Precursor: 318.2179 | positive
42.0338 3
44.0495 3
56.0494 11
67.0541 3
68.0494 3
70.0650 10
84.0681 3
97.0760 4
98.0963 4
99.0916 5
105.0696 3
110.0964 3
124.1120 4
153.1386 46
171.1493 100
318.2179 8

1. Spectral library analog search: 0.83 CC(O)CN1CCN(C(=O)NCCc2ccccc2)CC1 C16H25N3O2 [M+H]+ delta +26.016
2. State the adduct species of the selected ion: [M+H]+
3. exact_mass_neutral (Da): 317.2103
4. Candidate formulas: C18H27N3O2 (+0.9 ppm), C8H25F2N9O2 (+2.2 ppm), C16H32NO3P (-4.3 ppm); 7 CHNOPSFCl formulas within 5 ppm
5. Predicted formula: C18H27N3O2
6. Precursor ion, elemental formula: C18H28N3O2+
7. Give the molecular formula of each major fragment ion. 171.1493 C9H19N2O+, 153.1386 C9H17N2+, 124.1120 C8H14N+, 99.0916 C5H11N2+, 98.0963 C6H12N+, 97.0760 C5H9N2+, 70.0650 C4H8N+, 56.0494 C3H6N+
8. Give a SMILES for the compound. O=C(NCCc1ccccc1)N1CCN(CC(O)C2CC2)CC1
9. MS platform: Orbitrap ID-X, MSn scans merged into one pseudo-MS2
10. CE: merged NCE 15/20/40/60
